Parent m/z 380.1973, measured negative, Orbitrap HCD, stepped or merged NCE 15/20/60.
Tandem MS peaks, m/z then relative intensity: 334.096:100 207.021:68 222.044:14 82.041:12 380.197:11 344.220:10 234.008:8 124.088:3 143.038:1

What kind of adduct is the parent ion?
[M+Cl]-
Which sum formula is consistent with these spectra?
C17H27N7O
Rings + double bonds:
8
Report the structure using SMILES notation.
CCCn1nccc1NC(=O)NC1CCCN(c2cc(C)nn2C)C1
